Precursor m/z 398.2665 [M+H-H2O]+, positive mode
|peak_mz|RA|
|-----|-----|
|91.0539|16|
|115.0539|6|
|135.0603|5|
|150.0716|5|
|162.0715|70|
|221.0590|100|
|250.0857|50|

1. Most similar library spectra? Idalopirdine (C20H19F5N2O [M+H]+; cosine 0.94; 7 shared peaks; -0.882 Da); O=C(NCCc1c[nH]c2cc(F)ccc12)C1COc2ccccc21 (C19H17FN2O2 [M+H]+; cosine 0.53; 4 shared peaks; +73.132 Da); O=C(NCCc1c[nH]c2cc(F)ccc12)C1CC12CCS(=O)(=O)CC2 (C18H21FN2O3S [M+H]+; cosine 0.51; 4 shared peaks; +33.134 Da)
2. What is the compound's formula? C25H37NO4
3. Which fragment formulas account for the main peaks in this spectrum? 115.0539 C9H7+; 91.0539 C7H7+
4. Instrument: Orbitrap ID-X
5. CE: merged NCE 20/30/60
